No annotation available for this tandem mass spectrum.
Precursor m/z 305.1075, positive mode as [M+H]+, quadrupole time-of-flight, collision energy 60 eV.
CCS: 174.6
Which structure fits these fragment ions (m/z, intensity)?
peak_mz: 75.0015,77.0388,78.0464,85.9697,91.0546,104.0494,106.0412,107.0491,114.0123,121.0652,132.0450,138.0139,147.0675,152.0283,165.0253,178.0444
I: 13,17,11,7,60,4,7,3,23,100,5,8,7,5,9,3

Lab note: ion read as [M+H]+, so M = 305.1075 - 1.0073 = 304.1002 Da.
10 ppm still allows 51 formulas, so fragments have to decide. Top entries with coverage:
C11H17FN4O3S -1.0 ppm, 100%
C12H21N2O3PS -2.7 ppm, 100%
C14H16N4O2S +2.7 ppm, 100%
C13H21ClN2O2S -3.3 ppm, 98%
C9H17ClN8S +5.5 ppm, 97%
Parsimony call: C14H16N4O2S (+2.7 ppm, RDBE 9) beats C11H17FN4O3S, which covers the fragments equally but needs more heteroatom kinds.
Proposed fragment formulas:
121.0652 C8H9O+, loss of C6H8N4OS
114.0123 C3H4N3S+, loss of C11H13NO2
107.0491 C7H7O+, loss of C7H10N4OS
91.0546 C7H7+, loss of C7H10N4O2S; benzyl/tropylium
78.0464 C6H6+, loss of C8H11N4O2S
77.0388 C6H5+, loss of C8H12N4O2S; phenyl
For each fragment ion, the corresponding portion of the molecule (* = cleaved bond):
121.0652 *Cc1cccc(OC)c1
114.0123 *Cc1nnc(N*)s1
107.0491 *c1cccc(OC)c1
91.0546 *Cc1cccc(*)c1
Match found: C14H16N4O2S / C=CCNC(=O)Nc1nnc(Cc2cccc(OC)c2)s1
